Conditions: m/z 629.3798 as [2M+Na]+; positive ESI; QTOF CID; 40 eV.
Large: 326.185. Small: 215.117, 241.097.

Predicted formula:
C17H25N3O2
Annotated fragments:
326.185 C17H25N3NaO2+
SMILES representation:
Cc1cc(C)c(NC(=O)CNC(=O)NC2CCCC2)c(C)c1
